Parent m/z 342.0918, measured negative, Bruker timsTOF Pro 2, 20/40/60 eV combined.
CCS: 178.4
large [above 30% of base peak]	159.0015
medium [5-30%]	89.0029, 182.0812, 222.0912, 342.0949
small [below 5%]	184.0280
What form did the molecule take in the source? [M-H]-. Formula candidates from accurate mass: C16H19ClFNO4 (+1.2 ppm), C17H14F5NO (-1.4 ppm), C19H18ClNO3 (+4.5 ppm); 76 CHNOPSFCl formulas within 10 ppm. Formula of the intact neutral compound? C16H19ClFNO4. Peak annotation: 182.0812 C9H12NO3-, 159.0015 C7H5ClFO-. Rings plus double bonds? 7. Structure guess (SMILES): COc1cc(F)c(C(=O)NC2CC(O)C23CCOCC3)c(Cl)c1.
